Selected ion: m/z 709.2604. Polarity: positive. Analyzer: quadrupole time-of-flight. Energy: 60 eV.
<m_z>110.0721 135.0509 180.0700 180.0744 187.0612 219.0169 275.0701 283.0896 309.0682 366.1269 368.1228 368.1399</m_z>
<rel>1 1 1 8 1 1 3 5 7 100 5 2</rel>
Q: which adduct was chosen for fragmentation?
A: [2M+Na]+
Q: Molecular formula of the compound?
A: C18H21N3O2S
Q: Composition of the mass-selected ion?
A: C36H42N6NaO4S2+
Q: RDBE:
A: 10
Q: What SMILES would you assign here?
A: s1cccc1C(Cc1ccccc1)NC(=O)CNC(=O)NC1CC1
